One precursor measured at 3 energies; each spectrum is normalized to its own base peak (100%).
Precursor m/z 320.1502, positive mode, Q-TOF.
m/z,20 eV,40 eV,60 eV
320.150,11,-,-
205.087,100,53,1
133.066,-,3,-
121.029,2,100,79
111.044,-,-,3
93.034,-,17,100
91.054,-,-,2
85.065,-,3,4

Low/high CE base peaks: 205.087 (C12H13O3+) / 93.034 (C6H5O+).
- Anyone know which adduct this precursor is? [M+H]+
- Which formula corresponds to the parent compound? C17H21NO5
- Enter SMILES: O=C(O)C1CCCN1C(=O)c1cccc(OCC2CCCO2)c1
